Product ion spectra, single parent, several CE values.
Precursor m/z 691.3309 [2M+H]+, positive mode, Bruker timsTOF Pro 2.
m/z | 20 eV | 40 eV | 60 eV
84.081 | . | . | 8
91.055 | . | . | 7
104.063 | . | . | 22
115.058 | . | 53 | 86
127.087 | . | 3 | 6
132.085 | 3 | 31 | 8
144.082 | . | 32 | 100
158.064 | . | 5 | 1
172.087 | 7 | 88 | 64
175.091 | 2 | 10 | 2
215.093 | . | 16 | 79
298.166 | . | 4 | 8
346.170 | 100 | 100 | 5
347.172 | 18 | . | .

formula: C17H23N5OS
smiles: CSC1(CNC(=O)NC(C)c2ccc(-n3ccnn3)cc2)CCC1
